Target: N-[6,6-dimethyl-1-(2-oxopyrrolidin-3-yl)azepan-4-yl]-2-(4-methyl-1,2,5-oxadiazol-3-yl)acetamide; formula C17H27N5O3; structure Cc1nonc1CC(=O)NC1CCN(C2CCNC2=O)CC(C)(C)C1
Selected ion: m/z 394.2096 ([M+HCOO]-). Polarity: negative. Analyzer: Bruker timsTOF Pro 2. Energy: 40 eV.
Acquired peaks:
<pre>
(97.0416, 10) [C4H5N2O-]
(136.0742, 3)
(206.1273, 13)
(229.1424, 5)
(234.1593, 12) [C13H20N3O-]
(250.1564, 100) [C13H20N3O2-]
</pre>
Collision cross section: 194.4
